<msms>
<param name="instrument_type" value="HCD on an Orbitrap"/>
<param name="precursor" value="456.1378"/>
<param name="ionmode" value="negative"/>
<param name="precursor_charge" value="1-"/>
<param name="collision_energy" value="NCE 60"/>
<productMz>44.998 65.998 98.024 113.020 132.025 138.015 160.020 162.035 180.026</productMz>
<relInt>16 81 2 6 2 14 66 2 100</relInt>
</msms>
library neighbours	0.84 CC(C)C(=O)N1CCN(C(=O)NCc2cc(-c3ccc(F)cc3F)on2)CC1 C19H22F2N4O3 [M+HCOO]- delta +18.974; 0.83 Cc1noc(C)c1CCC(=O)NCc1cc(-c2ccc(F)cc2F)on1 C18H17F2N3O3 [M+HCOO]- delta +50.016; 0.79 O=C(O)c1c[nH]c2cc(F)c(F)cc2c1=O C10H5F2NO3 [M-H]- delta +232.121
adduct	[M+HCOO]-
formula	C22H19F2N3O3
smiles	Cc1ccc(N2CC(C(=O)NCc3cc(-c4ccc(F)cc4F)on3)CC2=O)cc1
